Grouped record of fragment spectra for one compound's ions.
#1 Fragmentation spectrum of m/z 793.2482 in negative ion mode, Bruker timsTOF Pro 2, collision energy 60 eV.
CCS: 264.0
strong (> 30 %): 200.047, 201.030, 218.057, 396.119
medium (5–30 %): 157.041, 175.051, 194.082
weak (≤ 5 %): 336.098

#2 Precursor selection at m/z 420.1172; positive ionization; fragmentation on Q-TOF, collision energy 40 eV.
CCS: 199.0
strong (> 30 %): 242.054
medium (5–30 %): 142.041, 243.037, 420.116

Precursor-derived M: 397.1277 from 793.2482 as [2M-H]-, 397.1280 from 420.1172 as [M+Na]+.
From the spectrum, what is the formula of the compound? C20H19N3O6. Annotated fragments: from the [2M-H]- precursor, 396.119 C20H18N3O6-; 218.057 C10H8N3O3-; 201.030 C10H5N2O3-; 200.047 C10H6N3O2-; 194.082 C10H12NO3-. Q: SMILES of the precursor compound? COc1ccc(C(CC(=O)O)NC(=O)Cn2c(=O)[nH]c3ccccc3c2=O)cc1.
